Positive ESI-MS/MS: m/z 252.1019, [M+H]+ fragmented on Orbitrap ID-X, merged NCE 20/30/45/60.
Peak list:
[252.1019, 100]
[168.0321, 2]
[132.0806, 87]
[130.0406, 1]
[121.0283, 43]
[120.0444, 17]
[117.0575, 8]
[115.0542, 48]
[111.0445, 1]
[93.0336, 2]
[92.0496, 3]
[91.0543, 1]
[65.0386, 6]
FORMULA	C16H13NO2
SMILES	Oc1ccccc1C1=NC2c3ccccc3CC2O1
